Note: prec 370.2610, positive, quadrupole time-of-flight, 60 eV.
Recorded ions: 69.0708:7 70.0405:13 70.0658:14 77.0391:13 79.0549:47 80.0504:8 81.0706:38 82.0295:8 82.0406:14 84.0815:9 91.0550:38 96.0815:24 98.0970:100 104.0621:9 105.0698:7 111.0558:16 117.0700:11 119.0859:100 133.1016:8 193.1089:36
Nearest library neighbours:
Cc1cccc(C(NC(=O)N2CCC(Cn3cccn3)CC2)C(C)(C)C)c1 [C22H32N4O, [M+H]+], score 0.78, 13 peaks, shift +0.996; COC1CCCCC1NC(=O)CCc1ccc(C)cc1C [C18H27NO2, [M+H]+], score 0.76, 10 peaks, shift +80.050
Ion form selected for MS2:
[M+H]+
Proposed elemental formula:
C21H31N5O
Interpreted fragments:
119.0859 C9H11+, 98.0970 C6H12N+, 91.0550 C7H7+, 81.0706 C6H9+, 79.0549 C6H7+
What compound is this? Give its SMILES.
CCc1ccc(C(C)(C)CNC(=O)N2CCCC(Cn3ccnn3)C2)cc1
